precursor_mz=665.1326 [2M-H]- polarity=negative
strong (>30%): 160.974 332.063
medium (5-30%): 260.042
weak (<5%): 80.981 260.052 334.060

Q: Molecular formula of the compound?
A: C13H19NO5S2
Q: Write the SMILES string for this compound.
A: OC(=O)CCN(CC(C)C)C(=O)c1ccc(S(C)(=O)=O)s1
Q: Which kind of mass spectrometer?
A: Bruker timsTOF Pro 2
Q: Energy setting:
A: stepped 20/40/60 eV
Q: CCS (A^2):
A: 243.7
